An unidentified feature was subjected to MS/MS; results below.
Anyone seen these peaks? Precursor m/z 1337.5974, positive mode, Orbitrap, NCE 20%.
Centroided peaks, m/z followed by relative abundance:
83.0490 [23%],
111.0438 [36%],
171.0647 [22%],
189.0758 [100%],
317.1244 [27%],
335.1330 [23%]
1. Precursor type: [M+H]+
2. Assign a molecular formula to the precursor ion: C62H97O31+
3. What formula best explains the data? C62H96O31
4. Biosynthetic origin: Terpenoids; Triterpenoids
5. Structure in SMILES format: CC(=O)OC1C(C)OC(OC(=O)C23CCC(C)(C)CC2C2=CCC4C5(C)CC(O)C(OC6OC(C(=O)O)C(O)C(O)C6O)C(C)(C(=O)O)C5CCC4(C)C2(C)CC3)C(OC2OC(C)C(O)C(OC3OC(CO)C(O)C(O)C3O)C2O)C1OC1OC(CO)C(O)C(O)C1O
6. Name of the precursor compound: Herniariasaponin 3
